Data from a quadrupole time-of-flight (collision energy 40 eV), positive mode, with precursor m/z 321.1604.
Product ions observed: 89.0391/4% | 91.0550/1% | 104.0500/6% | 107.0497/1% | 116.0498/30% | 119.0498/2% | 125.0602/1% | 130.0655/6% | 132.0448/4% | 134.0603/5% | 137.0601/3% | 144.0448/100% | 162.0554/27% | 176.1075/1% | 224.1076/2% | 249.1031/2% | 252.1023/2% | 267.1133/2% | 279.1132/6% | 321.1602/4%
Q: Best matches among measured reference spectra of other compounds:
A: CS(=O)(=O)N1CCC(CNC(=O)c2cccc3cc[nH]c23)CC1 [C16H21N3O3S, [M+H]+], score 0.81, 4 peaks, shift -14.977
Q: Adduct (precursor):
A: [M+H]+
Q: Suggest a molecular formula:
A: C20H20N2O2
Q: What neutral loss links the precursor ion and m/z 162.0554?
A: C11H13N
Q: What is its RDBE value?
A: 12
Q: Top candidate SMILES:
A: COc1cccc2c1CCCCN2C(=O)c1cccc(CC#N)c1
Q: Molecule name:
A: 2-[3-(6-methoxy-2,3,4,5-tetrahydro-1H-1-benzazepine-1-carbonyl)phenyl]acetonitrile
